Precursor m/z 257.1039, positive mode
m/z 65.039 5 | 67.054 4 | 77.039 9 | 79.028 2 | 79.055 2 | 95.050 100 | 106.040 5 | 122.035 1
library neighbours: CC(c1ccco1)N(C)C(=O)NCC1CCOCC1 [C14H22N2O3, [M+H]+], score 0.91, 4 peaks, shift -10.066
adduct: [M+H]+
neutral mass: 256.0960
formula: C13H12N4O2
fragments: 95.050 C6H7O+; 77.039 C6H5+; 67.054 C5H7+; 65.039 C5H5+
smiles: c1cnc(-c2noc(CCc3ccc(C)o3)n2)cn1
instrument: Bruker timsTOF Pro 2
collision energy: 60 eV
ccs: 153.4
